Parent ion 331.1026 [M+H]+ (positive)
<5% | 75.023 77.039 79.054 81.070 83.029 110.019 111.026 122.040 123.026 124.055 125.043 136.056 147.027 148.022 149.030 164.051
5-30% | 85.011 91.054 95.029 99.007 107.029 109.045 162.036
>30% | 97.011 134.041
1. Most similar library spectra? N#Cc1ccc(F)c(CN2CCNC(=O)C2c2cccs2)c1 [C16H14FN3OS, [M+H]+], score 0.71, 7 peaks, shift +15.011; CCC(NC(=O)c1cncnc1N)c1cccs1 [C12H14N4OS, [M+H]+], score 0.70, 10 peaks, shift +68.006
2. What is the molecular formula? C16H15FN4OS
3. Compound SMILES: CC(CNC(=O)c1cn(-c2ccc(F)cc2)nn1)c1ccsc1
4. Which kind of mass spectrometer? Bruker timsTOF Pro 2
5. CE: 60 eV
6. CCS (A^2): 177.4
